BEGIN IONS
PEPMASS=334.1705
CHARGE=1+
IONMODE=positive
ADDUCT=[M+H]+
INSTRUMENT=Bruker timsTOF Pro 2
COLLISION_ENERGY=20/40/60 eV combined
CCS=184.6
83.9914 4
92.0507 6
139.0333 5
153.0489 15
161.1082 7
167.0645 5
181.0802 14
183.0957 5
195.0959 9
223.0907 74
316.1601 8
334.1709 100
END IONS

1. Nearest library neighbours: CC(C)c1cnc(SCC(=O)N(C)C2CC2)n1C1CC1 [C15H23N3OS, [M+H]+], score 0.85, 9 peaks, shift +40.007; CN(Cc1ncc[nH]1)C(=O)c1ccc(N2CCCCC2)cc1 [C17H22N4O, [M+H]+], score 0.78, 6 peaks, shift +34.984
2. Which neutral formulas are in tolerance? C8H25ClFN9S (+1.8 ppm), C16H23N5OS (+2.7 ppm), C12H23N5O6 (-4.8 ppm), C8H22ClF2N9O (+8.5 ppm); 34 CHNOPSFCl formulas within 10 ppm
3. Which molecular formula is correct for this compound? C16H23N5OS
4. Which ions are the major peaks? 316.1601 C16H22N5S+; 223.0907 C11H15N2OS+; 195.0959 C10H15N2S+; 183.0957 C9H15N2S+; 181.0802 C9H13N2S+; 153.0489 C7H9N2S+; 139.0333 C6H7N2S+; 92.0507 C6H6N+
5. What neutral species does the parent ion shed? H2O (water) to 316.1601
6. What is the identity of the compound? 2-{[1-cyclopropyl-5-(propan-2-yl)-1H-imidazol-2-yl]sulfanyl}-N-(3,5-dimethyl-1H-pyrazol-4-yl)acetamide
7. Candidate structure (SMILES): Cc1n[nH]c(C)c1NC(=O)CSc1ncc(C(C)C)n1C1CC1
